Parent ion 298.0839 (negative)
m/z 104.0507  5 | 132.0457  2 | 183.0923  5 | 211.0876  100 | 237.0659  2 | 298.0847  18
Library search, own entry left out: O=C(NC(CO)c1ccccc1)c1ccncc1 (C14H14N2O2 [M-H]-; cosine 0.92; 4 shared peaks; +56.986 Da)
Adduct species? [M-H]-
Exact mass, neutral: 299.0906
Elemental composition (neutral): C15H13N3O4
Which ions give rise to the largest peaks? 211.0876 C13H11N2O-; 183.0923 C12H11N2-; 104.0507 C7H6N-
Neutral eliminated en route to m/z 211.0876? C2HNO3
Structure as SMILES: OC(=O)c1cc(C(=O)NC(C(N)=O)c2ccccc2)ccn1
Instrument: Bruker timsTOF Pro 2
Energy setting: 20 eV
CCS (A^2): 262.5
